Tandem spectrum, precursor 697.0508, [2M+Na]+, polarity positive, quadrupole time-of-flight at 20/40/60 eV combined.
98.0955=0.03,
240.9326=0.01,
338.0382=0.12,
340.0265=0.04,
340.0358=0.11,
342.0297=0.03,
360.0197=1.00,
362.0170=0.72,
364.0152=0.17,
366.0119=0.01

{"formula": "C13H17Cl2NO3S", "precursor_ion": "C26H34Cl4N2NaO6S2+", "fragments": "360.0197 C13H17Cl2NNaO3S+; 98.0955 C6H12N+", "groups": "methoxy, sulfonamide, benzene ring, aryl chloride", "smiles": "COc1c(S(=O)(=O)N2CCCCCC2)ccc(Cl)c1Cl"}
